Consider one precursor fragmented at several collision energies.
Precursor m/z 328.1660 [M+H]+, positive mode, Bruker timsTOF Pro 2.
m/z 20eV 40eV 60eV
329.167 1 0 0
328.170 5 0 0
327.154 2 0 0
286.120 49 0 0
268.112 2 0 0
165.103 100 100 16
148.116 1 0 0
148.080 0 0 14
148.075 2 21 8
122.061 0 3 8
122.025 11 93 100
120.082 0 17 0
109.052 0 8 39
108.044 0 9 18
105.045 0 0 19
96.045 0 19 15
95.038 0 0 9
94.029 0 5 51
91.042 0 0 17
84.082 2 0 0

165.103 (C9H13N2O+) rules the low-energy spectrum, and 122.025 (C6H4NO2+) rules the high-energy one.
Q: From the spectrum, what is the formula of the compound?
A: C18H21N3O3
Q: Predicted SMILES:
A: CC(C)Oc1cc(CN(C(=O)c2cccnc2O)C2CC2)ccn1
